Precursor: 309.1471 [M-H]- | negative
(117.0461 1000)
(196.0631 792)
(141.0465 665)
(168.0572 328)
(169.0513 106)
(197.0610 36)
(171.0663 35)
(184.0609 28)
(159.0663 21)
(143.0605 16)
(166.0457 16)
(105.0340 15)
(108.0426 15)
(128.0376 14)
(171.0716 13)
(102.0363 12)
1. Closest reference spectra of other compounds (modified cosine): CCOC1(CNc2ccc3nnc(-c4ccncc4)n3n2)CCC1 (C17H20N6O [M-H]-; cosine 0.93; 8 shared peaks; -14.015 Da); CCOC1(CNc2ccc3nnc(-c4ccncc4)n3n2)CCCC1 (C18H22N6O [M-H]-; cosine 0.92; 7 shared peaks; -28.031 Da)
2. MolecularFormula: C16H18N6O
3. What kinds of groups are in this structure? pyridine
4. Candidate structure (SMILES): C(Nc1ccc2nnc(-c3ccncc3)n2n1)C1CC(C)CO1
5. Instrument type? Bruker timsTOF Pro 2
6. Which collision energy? 60 eV
7. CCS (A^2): 175.9
